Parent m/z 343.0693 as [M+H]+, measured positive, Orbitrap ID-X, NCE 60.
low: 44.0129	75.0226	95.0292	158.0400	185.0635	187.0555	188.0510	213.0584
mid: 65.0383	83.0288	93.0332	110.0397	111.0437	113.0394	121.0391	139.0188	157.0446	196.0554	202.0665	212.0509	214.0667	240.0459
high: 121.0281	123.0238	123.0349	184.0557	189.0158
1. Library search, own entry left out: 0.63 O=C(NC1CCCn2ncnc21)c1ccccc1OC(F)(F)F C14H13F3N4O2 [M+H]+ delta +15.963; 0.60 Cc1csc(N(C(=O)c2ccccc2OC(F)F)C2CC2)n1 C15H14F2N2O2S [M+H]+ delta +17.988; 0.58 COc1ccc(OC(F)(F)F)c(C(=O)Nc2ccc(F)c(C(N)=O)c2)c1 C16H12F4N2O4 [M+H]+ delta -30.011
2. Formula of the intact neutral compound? C15H10F4N2O3
3. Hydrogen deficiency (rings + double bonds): 10
4. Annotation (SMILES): NC(=O)c1cc(NC(=O)c2ccccc2OC(F)(F)F)ccc1F
